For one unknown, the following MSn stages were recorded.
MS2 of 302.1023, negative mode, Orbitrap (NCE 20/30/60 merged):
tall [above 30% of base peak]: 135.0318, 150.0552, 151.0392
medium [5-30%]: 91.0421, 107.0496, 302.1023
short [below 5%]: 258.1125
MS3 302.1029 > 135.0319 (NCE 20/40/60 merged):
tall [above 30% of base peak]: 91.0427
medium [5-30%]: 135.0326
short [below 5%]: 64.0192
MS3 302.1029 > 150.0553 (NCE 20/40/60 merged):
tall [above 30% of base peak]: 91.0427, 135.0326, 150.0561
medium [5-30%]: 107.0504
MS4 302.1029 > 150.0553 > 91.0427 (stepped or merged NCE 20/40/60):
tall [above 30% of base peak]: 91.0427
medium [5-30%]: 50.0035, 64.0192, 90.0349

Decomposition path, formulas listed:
C16H16NO5- -(C9H11O3)-> C7H5NO2-
C16H16NO5- -(C8H8O3)-> C8H8NO2- -(C2H3O2)-> C6H5N-
Precursor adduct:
[M-H]-
Q: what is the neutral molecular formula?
C16H17NO5
SMILES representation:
c1cc(NC(=O)C2CC=CCC2C(=O)O)ccc1C(=O)OC
